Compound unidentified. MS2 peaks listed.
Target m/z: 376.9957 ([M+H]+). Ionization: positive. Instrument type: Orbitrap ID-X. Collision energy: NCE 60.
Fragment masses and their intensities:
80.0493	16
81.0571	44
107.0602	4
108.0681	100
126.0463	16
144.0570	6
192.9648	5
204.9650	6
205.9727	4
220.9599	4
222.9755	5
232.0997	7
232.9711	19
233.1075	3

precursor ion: C16H14BrN2O2S+
formula: C16H13BrN2O2S
smiles: Cc1cccc(NS(=O)(=O)c2ccc(Br)c3ccccc23)n1
